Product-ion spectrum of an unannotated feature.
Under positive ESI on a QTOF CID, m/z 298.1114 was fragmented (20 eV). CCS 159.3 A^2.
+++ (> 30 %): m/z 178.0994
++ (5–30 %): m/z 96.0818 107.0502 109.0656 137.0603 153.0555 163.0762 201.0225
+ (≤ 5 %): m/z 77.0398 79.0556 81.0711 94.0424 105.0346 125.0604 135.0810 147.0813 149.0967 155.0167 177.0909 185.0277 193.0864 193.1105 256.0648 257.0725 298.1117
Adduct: [M+H]+
Formula: C14H19NO4S
Groups: methoxy; sulfonamide; benzene ring
Smiles: C=CCN(CC=C)S(=O)(=O)c1cc(OC)ccc1OC
